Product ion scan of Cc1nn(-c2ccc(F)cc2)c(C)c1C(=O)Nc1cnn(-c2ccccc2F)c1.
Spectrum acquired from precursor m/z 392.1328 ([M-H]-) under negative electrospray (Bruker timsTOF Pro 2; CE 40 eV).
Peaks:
**HIGH [>30%]** 175.031, 189.083 [C11H10FN2-]
**MID [5-30%]** 95.062 [C5H7N2-], 120.025, 147.036, 148.044, 149.052, 159.036 [C9H4FN2-], 187.068 [C11H8FN2-], 322.116, 365.122
**LOW [<5%]** 110.040, 118.032, 242.073
